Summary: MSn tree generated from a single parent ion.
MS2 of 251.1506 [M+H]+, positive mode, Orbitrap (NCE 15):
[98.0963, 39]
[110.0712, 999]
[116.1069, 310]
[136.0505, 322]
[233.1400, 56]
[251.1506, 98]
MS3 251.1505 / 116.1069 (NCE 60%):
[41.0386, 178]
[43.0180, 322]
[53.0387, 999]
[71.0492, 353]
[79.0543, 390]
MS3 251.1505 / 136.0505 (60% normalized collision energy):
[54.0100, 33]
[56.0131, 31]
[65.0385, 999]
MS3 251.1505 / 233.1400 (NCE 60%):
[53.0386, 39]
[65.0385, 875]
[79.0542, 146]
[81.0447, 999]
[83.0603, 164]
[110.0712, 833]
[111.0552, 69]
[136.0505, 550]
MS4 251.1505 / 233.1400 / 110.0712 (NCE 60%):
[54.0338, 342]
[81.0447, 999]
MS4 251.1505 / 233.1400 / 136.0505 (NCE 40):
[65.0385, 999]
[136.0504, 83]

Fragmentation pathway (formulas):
C12H19N4O2+, minus C6H5N3O gives C6H14NO+
C12H19N4O2+, minus C6H13NO gives C6H6N3O+
C12H19N4O2+, minus H2O gives C12H17N4O+, minus C7H9NO gives C5H8N3+
C12H19N4O2+, minus H2O gives C12H17N4O+, minus C6H11N gives C6H6N3O+
So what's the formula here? C12H18N4O2
What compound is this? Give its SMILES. O=C(NCCC1(O)CCC1)NCc1cccnn1
